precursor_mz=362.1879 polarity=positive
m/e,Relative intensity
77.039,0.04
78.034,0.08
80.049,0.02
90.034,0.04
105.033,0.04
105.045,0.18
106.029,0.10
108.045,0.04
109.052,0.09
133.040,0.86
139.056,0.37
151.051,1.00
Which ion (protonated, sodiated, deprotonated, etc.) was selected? [M+H]+. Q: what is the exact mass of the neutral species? 361.1802. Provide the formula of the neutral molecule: C19H24FN3O3. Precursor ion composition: C19H25FN3O3+. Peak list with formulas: 139.056 C8H8FO+, 133.040 C7H5N2O+, 105.045 C6H5N2+. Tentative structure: CCCOc1ccc(CNC(=O)N(C)Cc2ccc(OC)c(F)c2)cn1. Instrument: Bruker timsTOF Pro 2. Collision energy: 60 eV. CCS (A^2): 180.3.
